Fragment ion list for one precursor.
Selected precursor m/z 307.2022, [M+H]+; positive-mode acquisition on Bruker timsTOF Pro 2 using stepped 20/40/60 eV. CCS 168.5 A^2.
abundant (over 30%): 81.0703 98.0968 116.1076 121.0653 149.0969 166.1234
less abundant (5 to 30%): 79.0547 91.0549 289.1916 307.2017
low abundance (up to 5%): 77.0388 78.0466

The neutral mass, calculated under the [M+H]+ assumption, is 307.2022 - 1.0073 = 306.1949 Da.
Filtering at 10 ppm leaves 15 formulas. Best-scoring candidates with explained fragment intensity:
C10H26N8OS -0.3 ppm, 70%
C17H26N2O3 +1.9 ppm, 100%
C11H27N6O2P +5.3 ppm, 70%
C10H23FN8O2 +6.9 ppm, 70%
C15H25F3N2O +9.9 ppm, 67%
The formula C17H26N2O3 best accounts for the observed fragments, at +1.9 ppm and RDBE 6.
Sub-formulas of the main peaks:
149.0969 C10H13O+, loss of C7H14N2O2
121.0653 C8H9O+, loss of C9H18N2O2
116.1076 C6H14NO+, loss of C11H13NO2
98.0968 C6H12N+, loss of C11H15NO3
81.0703 C6H9+, loss of C11H18N2O3
Substructure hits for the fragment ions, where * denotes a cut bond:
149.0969 *C(C)Cc1cccc(OC)c1
121.0653 *Cc1cccc(OC)c1
116.1076 *NCC1CCCC1O
98.0968 *NCC1CCCC1*
The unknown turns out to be 3-[(2-hydroxycyclopentyl)methyl]-1-[1-(3-methoxyphenyl)propan-2-yl]urea; its formula is C17H26N2O3 and its SMILES is C1(O)CCCC1CNC(=O)NC(C)Cc1cccc(OC)c1.
Stereochemistry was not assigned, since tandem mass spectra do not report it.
